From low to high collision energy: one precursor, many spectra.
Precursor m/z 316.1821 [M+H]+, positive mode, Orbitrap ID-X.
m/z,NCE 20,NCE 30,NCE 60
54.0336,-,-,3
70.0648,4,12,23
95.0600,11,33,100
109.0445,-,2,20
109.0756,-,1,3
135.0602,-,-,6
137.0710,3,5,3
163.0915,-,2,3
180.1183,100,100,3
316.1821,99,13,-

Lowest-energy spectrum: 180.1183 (C11H15FN+) on top. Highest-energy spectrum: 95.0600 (C5H7N2+) on top.
Q: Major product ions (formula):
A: 180.1183 C11H15FN+; 109.0445 C7H6F+; 95.0600 C5H7N2+; 70.0648 C4H8N+
Q: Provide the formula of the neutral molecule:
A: C18H22FN3O
Q: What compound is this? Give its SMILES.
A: c1ccc(CC2CCCN2C(=O)CCc2cnn(C)c2)cc1F
